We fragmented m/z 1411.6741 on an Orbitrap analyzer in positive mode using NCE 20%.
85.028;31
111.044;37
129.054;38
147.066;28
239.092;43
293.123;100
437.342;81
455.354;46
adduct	[M+H]+
neutral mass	1410.6667
formula	C66H106O32
class	Prenol lipids / Terpene glycosides
smiles	CC1OC(OC2C(C)OC(OC3C(OC(=O)C45CCC(C)(C)CC4C4=CCC6C7(C)CCC(OC8OC(C(=O)O)C(O)C(O)C8OC8OC(CO)C(O)C(OC9OC(C)C(O)C(O)C9O)C8O)C(C)(CO)C7CCC6(C)C4(C)CC5)OC(CO)C(O)C3O)C(O)C2O)C(O)C(O)C1O
